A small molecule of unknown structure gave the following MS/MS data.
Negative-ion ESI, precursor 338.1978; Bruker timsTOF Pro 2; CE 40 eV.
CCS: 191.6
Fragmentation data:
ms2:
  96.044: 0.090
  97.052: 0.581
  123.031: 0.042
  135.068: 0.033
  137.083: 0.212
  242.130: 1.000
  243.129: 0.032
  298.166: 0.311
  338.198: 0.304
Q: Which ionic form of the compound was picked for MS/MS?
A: [M-H]-
Q: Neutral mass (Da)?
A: 339.2059
Q: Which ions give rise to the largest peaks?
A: 298.166 C16H20N5O-; 137.083 C6H9N4-; 123.031 C4H3N4O-; 97.052 C3H5N4-; 96.044 C5H6NO-
Q: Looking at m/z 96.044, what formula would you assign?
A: C5H6NO-
Q: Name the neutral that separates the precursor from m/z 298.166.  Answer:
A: C3H4
Q: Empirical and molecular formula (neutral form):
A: C19H25N5O
Q: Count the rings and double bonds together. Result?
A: 10
Q: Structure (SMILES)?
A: Cc1nnc(NC(=O)C2CCCN(Cc3ccccc3)C2)n1C1CC1
